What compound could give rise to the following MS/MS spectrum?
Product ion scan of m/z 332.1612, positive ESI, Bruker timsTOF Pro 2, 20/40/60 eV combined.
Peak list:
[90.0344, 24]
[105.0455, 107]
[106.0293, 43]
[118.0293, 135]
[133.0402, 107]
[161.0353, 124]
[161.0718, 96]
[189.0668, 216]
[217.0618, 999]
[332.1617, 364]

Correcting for [M+H]+, the parent compound comes out at 332.1612 - 1.0073 = 331.1539 Da.
Candidates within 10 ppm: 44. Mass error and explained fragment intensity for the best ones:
C9H23ClFN7O3 +1.3 ppm, 66%
C17H21N3O4 +2.2 ppm, 100%
C15H23F2N3OS +2.8 ppm, 82%
C12H22ClN7O2 +4.7 ppm, 63%
C10H18FN9O3 +6.8 ppm, 82%
Record: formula C17H21N3O4; mass accuracy +2.2 ppm; RDBE 9; chosen by fragment support.
What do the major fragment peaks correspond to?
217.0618 C11H9N2O3+, loss of C6H13NO
189.0668 C10H9N2O2+, loss of C7H13NO2
161.0718 C9H9N2O+, loss of C8H13NO3
161.0353 C8H5N2O2+, loss of C9H17NO2
133.0402 C7H5N2O+, loss of C10H17NO3
106.0293 C6H4NO+, loss of C11H18N2O3
Parts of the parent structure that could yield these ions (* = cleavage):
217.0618 *C(=O)c1ccc2c(=O)n(CC)c(=O)[nH]c2c1
189.0668 *c1ccc2c(=O)n(CC)c(=O)[nH]c2c1
161.0353 *c1ccc2c(=O)n(*)c(=O)[nH]c2c1
Everything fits O=c1[nH]c2cc(C(=O)N3CCOCC3CC)ccc2c(=O)n1CC, a C17H21N3O4 molecule.
